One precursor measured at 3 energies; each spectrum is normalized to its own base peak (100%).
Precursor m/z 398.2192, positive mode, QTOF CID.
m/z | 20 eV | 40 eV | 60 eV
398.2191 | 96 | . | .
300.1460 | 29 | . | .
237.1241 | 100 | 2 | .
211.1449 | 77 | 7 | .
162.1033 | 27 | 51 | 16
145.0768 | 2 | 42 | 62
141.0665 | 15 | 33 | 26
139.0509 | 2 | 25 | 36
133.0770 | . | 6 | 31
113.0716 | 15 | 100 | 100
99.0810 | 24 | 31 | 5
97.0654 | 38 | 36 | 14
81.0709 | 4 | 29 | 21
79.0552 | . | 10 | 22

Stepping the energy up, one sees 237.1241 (C12H17N2O3+) lose its lead to 113.0716 (C5H9N2O+).
{"adduct": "[M+H]+", "formula": "C21H27N5O3", "name": "N-[2-(1H-indazol-6-yl)ethyl]-1,3-dimethyl-5-[(oxan-2-yl)methoxy]-1H-pyrazole-4-carboxamide", "smiles": "Cc1nn(C)c(OCC2CCCCO2)c1C(=O)NCCc1ccc2cn[nH]c2c1"}
